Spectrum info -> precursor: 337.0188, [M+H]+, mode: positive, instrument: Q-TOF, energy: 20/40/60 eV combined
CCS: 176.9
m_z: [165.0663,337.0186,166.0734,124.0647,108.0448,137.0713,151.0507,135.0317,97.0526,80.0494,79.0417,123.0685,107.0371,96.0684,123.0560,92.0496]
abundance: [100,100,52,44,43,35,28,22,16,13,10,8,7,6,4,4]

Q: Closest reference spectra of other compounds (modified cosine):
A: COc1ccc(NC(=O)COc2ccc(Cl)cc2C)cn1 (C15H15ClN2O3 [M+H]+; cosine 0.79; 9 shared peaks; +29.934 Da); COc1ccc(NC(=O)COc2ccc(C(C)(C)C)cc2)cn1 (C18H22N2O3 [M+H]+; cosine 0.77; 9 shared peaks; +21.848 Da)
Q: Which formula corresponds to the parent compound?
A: C14H13BrN2O3
Q: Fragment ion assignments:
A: 166.0734 C8H10N2O2+, 165.0663 C8H9N2O2+, 151.0507 C7H7N2O2+, 137.0713 C7H9N2O+, 135.0317 C7H5NO2+, 124.0647 C6H8N2O+, 108.0448 C6H6NO+, 80.0494 C5H6N+
Q: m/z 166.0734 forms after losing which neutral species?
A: C6H4BrO
Q: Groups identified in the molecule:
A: amide, benzene ring, pyridine, aryl bromide
Q: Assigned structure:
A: Cn1cc(NC(=O)COc2ccc(Br)cc2)ccc1=O
